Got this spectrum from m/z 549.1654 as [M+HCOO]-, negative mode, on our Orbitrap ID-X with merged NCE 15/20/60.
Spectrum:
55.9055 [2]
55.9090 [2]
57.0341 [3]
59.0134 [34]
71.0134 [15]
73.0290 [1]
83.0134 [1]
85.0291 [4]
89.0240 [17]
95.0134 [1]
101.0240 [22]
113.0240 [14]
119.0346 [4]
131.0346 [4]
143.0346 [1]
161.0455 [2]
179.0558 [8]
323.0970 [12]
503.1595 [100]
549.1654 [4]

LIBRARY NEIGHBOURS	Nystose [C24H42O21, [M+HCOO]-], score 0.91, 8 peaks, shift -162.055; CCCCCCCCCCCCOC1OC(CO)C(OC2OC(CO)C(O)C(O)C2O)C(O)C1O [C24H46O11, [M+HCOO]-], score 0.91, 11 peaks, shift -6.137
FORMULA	C18H32O16
NEUTRAL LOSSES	CH2O2 (formic acid from the adduct) to 503.1595
DIAGNOSTIC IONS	113.0240 = hexuronic-acid or hexose ring fragment, 59.0134 = acetate or sugar cross-ring ion
RDBE	3
CLASS	Organooxygen compounds / Carbohydrates and carbohydrate conjugates
SMILES	OCC1OC(OC2C(O)C(CO)OC2(CO)OC2OC(CO)C(O)C(O)C2O)C(O)C(O)C1O
NAME	Melezitose
